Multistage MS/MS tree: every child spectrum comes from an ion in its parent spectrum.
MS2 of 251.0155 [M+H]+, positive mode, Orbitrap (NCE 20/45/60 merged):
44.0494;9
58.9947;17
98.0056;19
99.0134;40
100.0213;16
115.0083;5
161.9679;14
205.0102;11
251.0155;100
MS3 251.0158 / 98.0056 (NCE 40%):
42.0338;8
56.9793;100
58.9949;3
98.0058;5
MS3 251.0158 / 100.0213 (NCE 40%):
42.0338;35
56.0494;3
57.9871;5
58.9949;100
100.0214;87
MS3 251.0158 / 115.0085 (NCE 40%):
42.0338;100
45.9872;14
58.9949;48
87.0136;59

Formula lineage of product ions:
C7H11N2O4S2+, minus C3H7NO4S gives C4H4NS+
C7H11N2O4S2+, minus C3H5NO4S gives C4H6NS+
1. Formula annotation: C7H10N2O4S2
2. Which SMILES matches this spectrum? Cc1ncc(S(=O)(=O)N(C)CC(=O)O)s1
